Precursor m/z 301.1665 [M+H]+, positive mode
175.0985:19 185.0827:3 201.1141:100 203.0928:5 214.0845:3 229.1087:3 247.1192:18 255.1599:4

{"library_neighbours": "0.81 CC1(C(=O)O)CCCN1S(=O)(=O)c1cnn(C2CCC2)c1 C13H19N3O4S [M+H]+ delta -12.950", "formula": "C16H20N4O2", "fragments": "247.1192 C12H15N4O2+; 201.1141 C11H13N4+; 175.0985 C9H11N4+", "groups": "amide, benzene ring", "name": "2-(cyclopropylmethoxy)-N-[3-(4-methyl-4H-1,2,4-triazol-3-yl)phenyl]propanamide", "smiles": "CC(OCC1CC1)C(=O)Nc1cccc(-c2nncn2C)c1", "instrument": "Bruker timsTOF Pro 2", "collision_energy": "40 eV", "ccs": "179.9"}
